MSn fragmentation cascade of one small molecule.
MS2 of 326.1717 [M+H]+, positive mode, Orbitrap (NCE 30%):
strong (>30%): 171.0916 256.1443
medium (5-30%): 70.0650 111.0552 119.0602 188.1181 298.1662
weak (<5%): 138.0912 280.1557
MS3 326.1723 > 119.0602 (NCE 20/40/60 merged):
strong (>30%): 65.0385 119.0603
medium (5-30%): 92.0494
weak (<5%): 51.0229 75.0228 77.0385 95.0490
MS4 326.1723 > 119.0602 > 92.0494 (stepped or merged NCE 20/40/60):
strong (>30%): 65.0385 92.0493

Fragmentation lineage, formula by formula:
C16H20N7O+ -(C9H13N5O)-> C7H7N2+ -(CHN)-> C6H6N+
Question: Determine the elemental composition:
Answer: C16H19N7O
Question: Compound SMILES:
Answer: O=C(CCCn1cnnn1)N1CCCC1c1nc2ccccc2[nH]1
